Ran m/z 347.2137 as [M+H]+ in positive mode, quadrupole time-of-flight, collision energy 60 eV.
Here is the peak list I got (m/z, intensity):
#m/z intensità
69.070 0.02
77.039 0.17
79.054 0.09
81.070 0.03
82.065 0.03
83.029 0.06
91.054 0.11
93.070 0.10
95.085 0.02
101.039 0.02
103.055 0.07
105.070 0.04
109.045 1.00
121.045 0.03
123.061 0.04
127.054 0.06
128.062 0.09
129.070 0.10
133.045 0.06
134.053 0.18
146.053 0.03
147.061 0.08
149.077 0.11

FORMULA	C20H27FN2O2
GROUPS	urea; benzene ring; aryl fluoride
NAME	3-{7,7-dimethyl-6-oxaspiro[3.4]octan-2-yl}-1-[(1r,3r)-3-(3-fluorophenyl)cyclobutyl]urea
SMILES	CC1(C)CC2(CO1)CC(NC(=O)NC1CC(c3cccc(F)c3)C1)C2
